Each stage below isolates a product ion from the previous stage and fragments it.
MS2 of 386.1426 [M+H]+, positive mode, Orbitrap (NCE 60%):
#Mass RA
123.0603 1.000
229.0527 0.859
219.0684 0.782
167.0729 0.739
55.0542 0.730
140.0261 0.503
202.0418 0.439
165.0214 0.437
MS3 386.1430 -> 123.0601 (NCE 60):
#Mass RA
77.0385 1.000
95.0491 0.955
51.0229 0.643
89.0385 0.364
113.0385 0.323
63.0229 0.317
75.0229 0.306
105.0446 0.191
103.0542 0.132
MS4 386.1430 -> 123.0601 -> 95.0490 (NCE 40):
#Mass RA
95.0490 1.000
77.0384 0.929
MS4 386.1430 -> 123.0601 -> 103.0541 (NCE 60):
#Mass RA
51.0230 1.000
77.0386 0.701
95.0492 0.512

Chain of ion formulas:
C21H22ClFN3O+ -(C13H14ClN3O)-> C8H8F+ -(FH)-> C8H7+
- What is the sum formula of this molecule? C21H21ClFN3O
- Structure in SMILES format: c1cc(Cl)cc(C#N)c1N1CCC(C(=O)NCCc2ccccc2F)CC1
